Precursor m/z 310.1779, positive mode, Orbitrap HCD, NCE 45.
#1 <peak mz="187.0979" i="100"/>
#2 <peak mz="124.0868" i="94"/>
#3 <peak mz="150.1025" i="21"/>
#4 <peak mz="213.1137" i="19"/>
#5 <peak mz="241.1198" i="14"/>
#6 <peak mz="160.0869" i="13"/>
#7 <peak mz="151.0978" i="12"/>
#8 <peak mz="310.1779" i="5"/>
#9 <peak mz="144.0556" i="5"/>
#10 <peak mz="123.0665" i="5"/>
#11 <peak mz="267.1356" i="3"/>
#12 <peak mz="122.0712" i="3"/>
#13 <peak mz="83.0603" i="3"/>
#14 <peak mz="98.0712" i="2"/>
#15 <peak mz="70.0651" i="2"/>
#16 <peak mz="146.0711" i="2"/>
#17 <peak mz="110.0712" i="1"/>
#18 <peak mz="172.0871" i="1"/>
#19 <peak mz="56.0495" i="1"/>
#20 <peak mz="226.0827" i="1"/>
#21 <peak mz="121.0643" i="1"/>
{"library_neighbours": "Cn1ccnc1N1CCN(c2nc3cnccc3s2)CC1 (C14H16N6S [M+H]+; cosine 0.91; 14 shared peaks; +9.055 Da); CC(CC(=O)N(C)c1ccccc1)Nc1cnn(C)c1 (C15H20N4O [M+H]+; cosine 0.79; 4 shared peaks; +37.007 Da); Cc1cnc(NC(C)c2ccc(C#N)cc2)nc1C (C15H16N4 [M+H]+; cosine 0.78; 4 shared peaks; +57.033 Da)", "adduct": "[M+H]+", "neutral_mass": "309.1702", "formula": "C16H19N7", "fragments": "213.1137 C12H13N4+, 187.0979 C10H11N4+, 151.0978 C7H11N4+, 150.1025 C8H12N3+, 124.0868 C6H10N3+", "smiles": "Cc1nc(N2CCN(c3nccn3C)CC2)c2ccncc2n1"}
